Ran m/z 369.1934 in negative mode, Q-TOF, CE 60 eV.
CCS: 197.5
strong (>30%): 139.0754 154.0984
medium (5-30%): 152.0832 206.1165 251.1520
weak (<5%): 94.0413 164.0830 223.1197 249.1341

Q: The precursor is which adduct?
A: [M-H]-
Q: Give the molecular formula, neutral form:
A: C20H26N4O3
Q: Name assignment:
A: N-[3-(2-methoxyethyl)-1-methyl-1H-pyrazol-5-yl]-1-(2-phenylacetyl)pyrrolidine-2-carboxamide
Q: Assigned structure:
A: c1ccc(CC(=O)N2CCCC2C(=O)Nc2cc(CCOC)nn2C)cc1
